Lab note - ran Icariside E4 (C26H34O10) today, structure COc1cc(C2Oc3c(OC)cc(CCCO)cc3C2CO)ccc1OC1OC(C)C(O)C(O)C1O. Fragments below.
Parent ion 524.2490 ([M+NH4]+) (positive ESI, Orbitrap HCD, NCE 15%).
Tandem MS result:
Intense (>30%) at m/z 331.1541 [C19H23O5+].
Moderate (5-30%) at m/z 477.2117 [C25H33O9+] / 164.0916 / 343.1541 [C20H23O5+] / 385.1646 [C22H25O6+] / 221.1172 [C13H17O3+].
Faint (<5%) at m/z 163.0750 [C10H11O2+] / 129.0544 [C6H9O3+] / 367.1541 [C22H23O5+] / 355.1542 [C21H23O5+] / 181.0494 [C9H9O4+] / 423.1808 [C25H27O6+] / 313.1434 [C19H21O4+] / 441.1918 [C25H29O7+] / 459.2013 [C25H31O8+] / 177.0908 [C11H13O2+].
